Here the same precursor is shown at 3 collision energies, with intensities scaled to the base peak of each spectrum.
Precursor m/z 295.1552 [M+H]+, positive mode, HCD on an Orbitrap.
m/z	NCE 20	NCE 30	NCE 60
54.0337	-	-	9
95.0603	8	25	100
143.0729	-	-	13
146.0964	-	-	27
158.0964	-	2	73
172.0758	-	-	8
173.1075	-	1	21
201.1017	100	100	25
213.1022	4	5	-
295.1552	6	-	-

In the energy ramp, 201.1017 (C12H13N2O+) starts as the base peak and 95.0603 (C5H7N2+) ends as it.
{"fragments": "201.1017 C12H13N2O+, 173.1075 C11H13N2+, 158.0964 C11H12N+, 146.0964 C10H12N+, 143.0729 C10H9N+, 95.0603 C5H7N2+", "formula": "C17H18N4O", "class": "N-alkylindoles", "smiles": "Cc1[nH]cnc1CN1CCc2c(c3ccccc3n2C)C1=O", "name": "alosetron"}
